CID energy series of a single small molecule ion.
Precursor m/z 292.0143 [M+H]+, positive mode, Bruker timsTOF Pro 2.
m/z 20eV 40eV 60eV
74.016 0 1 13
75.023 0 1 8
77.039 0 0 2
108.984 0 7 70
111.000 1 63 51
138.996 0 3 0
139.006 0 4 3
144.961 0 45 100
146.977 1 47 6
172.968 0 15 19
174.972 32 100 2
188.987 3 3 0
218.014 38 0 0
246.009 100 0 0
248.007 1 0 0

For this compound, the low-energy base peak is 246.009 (C10H10Cl2NO2+) and the high-energy base peak is 144.961 (C6H3Cl2+).
fragments: 246.009 C10H10Cl2NO2+; 218.014 C9H10Cl2NO+; 174.972 C7H5Cl2O+; 146.977 C6H5Cl2+; 144.961 C6H3Cl2+; 111.000 C6H4Cl+; 108.984 C6H2Cl+; 74.016 C6H2+
formula: C11H11Cl2NO4
smiles: CC(NC(=O)COc1ccc(Cl)cc1Cl)C(=O)O
name: 2-[2-(2,4-dichlorophenoxy)acetamido]propanoic acid
